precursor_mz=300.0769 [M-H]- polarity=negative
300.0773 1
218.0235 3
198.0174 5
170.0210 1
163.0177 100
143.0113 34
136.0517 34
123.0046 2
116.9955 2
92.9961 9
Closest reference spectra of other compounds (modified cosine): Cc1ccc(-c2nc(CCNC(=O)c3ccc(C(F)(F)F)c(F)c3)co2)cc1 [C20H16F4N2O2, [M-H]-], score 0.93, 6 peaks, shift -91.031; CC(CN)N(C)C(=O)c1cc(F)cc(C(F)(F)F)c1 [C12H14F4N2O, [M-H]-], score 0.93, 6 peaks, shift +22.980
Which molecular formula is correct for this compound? C13H11F4N3O
Which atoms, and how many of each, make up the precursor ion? C13H10F4N3O-
Lost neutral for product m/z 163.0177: C6H7N3O
Deduced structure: Cc1n[nH]c(C)c1NC(=O)c1ccc(F)c(C(F)(F)F)c1
MS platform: Bruker timsTOF Pro 2
Energy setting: 40 eV
CCS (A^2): 163.7
